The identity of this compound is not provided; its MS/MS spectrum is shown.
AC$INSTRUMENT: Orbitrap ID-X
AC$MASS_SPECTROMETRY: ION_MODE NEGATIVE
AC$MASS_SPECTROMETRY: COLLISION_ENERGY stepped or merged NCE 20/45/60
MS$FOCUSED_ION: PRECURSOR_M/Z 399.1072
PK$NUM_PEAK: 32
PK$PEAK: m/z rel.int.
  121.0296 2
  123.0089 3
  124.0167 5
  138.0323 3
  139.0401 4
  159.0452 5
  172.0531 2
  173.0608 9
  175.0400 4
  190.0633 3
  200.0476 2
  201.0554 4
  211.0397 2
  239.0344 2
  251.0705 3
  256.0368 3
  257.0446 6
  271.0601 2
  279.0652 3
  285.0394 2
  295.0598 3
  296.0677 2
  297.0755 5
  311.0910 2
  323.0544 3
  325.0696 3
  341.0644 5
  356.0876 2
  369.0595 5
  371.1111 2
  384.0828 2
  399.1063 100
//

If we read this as [M-H]-, the neutral should be 399.1072 + 1.0073 = 400.1145 Da.
Tolerance 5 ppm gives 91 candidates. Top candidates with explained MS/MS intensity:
C13H23F2N4O4PS -0.2 ppm, 97%
C14H17FN6O7 +0.5 ppm, 98%
C12H19F3N6O4S +1.0 ppm, 97%
C21H20O8 -3.4 ppm, 100%
Assigned: C21H20O8; ppm error -3.4; rings + double bonds 12.
Subformula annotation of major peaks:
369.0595 C19H13O8-, loss of C2H6
341.0644 C18H13O7-, loss of C3H6O
297.0755 C17H13O5-, loss of C4H6O3
257.0446 C14H9O5-, loss of C7H10O3
173.0608 C11H9O2-, loss of C10H10O6
159.0452 C10H7O2-, loss of C11H12O6
124.0167 C6H4O3-, loss of C15H15O5
Pathway, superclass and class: Shikimates and Phenylpropanoids / Lignans / Arylnaphthalene and aryltetralin lignans
Source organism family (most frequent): Berberidaceae
Top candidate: 4-hydroxy-9-(4-hydroxy-3,5-dimethoxy-phenyl)-5a,6,8a,9-tetrahydro-5H-isobenzofuro[6,5-f][1,3]benzodioxol-8-one, C21H20O8, SMILES COc1cc(C2c3cc4c(c(O)c3CC3COC(=O)C32)OCO4)cc(OC)c1O
